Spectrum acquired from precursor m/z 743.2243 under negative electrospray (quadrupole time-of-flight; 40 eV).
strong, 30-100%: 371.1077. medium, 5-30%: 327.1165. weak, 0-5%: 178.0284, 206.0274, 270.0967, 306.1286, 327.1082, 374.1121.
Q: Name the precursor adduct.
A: [2M-H]-
Q: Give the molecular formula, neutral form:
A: C19H20N2O4S
Q: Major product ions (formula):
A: 270.0967 C16H16NOS-
Q: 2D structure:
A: CN(Cc1ccc(C(=O)O)cc1)C(=O)C1CC(=O)N(C)C1c1cccs1
